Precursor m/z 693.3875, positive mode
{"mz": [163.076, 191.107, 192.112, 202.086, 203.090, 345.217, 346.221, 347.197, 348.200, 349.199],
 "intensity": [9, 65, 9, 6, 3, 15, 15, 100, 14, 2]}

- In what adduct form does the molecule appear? [2M+H]+
- Which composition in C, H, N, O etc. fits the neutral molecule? C19H26N2O4
- Write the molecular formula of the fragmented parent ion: C38H53N4O8+
- Which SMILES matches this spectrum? COc1ccc(C2(C(=O)NC3CCC(=O)NC3C)CCC2)cc1OC
- Name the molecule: 1-(3,4-dimethoxyphenyl)-N-(2-methyl-6-oxopiperidin-3-yl)cyclobutane-1-carboxamide
- Instrument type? Bruker timsTOF Pro 2
- Collision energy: stepped 20/40/60 eV
- Collision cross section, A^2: 252.4
